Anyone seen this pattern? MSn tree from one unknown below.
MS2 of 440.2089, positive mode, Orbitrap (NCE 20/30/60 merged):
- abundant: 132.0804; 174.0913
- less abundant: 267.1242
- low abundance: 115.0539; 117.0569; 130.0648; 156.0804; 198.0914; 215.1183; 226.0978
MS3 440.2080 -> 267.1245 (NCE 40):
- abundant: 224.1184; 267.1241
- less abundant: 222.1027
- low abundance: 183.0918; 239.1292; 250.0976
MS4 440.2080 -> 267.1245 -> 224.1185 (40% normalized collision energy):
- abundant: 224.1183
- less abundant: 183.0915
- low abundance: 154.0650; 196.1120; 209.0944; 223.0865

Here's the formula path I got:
C26H26N5O2+ -(C11H11NO)-> C15H15N4O+ -(CHNO)-> C14H14N3+
Q: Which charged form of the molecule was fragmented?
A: [M+H]+
Q: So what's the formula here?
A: C26H25N5O2
Q: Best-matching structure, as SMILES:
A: CC(=O)N1CCC(NC(=O)c2cc(-c3ccccc3)nc3c2c(C)nn3C)c2ccccc21
